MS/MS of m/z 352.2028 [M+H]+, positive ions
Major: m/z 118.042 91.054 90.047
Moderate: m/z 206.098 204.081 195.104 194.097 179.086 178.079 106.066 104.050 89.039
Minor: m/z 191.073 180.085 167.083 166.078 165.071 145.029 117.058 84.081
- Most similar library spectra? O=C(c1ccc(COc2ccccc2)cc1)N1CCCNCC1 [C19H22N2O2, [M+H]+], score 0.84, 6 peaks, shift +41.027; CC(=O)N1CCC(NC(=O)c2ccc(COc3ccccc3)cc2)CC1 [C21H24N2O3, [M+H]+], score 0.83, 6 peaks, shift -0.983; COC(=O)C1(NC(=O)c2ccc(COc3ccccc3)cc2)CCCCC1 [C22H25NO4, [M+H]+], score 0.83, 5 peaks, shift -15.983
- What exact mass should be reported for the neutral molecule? 351.1947
- Possible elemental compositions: C19H30NO3P (-2.3 ppm), C21H25N3O2 (+2.4 ppm), C11H26FN9OS (-2.8 ppm), C13H29N5O4S (+4.3 ppm), C10H25N9O5 (-6.7 ppm); 31 CHNOPSFCl formulas within 10 ppm
- Suggest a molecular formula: C21H25N3O2
- Which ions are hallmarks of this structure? 91.054 = benzyl/tropylium; 84.081 = tetrahydropyridinium (piperidine type)
- Structure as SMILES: NC(=O)C(NC(=O)c1ccc(CN2CCCCC2)cc1)c1ccccc1
- MS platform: Bruker timsTOF Pro 2
- Collision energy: 60 eV
- Collision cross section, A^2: 198.7
